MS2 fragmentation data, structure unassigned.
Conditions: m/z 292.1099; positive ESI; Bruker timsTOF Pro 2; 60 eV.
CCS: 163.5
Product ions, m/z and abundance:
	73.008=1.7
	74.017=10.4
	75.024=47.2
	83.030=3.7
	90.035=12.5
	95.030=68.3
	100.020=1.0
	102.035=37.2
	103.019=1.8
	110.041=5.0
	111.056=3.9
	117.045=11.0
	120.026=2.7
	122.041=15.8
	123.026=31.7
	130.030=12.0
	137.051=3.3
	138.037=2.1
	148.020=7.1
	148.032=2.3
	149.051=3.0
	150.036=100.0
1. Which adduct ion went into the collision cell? [M+H]+
2. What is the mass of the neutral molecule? 291.1019
3. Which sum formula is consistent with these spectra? C14H14FN3O3
4. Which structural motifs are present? ester, methoxy, aniline nitrogen, benzene ring, aryl fluoride
5. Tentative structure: COC(=O)c1c(F)cccc1NCc1nnc(C2CC2)o1
